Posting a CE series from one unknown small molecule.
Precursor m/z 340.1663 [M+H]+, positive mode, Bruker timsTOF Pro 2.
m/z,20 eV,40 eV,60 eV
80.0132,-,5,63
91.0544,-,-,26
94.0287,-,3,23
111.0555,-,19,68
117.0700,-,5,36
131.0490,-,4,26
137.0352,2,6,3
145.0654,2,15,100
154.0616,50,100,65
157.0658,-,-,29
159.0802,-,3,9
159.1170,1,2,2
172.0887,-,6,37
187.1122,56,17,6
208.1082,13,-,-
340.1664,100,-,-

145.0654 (C10H9O+) becomes the base peak at high energy, while 340.1664 (C19H22N3O3+) holds that role at low energy.
Formula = C19H21N3O3
Smiles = Cc1c(C(NC(=O)c2ccc(=O)n(C)n2)C(C)C)oc2ccccc12
